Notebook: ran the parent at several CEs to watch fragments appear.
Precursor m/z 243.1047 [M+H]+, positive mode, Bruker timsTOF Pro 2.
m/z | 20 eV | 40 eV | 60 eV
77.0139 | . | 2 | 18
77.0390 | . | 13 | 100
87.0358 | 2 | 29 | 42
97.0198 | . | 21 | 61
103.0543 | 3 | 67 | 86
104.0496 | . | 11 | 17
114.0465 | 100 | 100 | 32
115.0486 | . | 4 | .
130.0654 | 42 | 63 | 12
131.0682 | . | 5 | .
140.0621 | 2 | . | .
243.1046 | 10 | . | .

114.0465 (C4H5FN3+) rules the low-energy spectrum, and 77.0390 (C6H5+) rules the high-energy one.
Major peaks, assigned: 130.0654 C9H8N+, 114.0465 C4H5FN3+, 104.0496 C7H6N+, 103.0543 C8H7+, 97.0198 C4H2FN2+, 77.0390 C6H5+, 77.0139 C4HN2+
So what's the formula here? C13H11FN4
Structure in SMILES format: c1cc(C#N)ccc1C(C)Nc1ncc(F)cn1
State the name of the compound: 4-{1-[(5-fluoropyrimidin-2-yl)amino]ethyl}benzonitrile
